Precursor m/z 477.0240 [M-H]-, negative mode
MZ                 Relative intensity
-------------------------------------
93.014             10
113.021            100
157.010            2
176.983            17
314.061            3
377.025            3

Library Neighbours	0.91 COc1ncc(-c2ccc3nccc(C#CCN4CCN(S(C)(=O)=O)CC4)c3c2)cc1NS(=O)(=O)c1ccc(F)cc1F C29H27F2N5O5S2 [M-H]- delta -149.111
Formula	C20H13ClF2N4O4S
Fragments	176.983 C6H3F2O2S-; 113.021 C6H3F2-; 93.014 C6H2F-
Smiles	COc1ncc(-c2ccc3ncc(Cl)c(=O)n3c2)cc1NS(=O)(=O)c1ccc(F)cc1F
Name	PI3K/mTOR Inhibitor-2
Instrument	Orbitrap ID-X
Collision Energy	NCE 60%
